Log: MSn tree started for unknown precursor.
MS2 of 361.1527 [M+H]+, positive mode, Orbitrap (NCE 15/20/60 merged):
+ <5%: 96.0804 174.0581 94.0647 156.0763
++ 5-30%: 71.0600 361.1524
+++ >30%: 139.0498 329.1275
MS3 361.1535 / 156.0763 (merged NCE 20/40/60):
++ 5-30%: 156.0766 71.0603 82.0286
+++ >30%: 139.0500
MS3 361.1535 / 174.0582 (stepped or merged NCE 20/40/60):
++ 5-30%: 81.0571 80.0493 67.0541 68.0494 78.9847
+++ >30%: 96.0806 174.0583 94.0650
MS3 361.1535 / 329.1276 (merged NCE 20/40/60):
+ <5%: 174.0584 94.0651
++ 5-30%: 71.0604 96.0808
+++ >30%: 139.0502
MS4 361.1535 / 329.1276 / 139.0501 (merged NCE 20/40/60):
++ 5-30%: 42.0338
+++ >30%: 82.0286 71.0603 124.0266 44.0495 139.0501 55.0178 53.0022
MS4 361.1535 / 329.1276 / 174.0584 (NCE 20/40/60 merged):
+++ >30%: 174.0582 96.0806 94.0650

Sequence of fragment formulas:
C14H25N4O5S+, minus C8H15NO3S gives C6H10N3O2+
C14H25N4O5S+, minus C7H13N3O3 gives C7H12NO2S+
C14H25N4O5S+, minus CH4O gives C13H21N4O4S+, minus C7H14N2O2S gives C6H7N2O2+
C14H25N4O5S+, minus CH4O gives C13H21N4O4S+, minus C6H9N3O2 gives C7H12NO2S+
- State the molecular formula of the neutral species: C14H24N4O5S
- SMILES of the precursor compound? c1(C(=O)NCC2(OC)CCN(S(C)(=O)=O)CC2)cn(C)nc1OC
